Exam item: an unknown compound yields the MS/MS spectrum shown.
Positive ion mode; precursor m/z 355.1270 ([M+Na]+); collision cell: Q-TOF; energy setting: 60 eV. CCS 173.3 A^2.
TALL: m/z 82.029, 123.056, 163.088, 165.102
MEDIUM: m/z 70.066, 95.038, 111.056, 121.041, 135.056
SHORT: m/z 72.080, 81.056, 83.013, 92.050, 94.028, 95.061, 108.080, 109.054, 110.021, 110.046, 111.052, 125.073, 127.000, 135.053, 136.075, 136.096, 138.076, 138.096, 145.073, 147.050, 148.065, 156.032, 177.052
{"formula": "C17H20N2O5", "smiles": "COC(=O)c1cc(CNC(=O)Cc2c(C)noc2C)ccc1OC"}
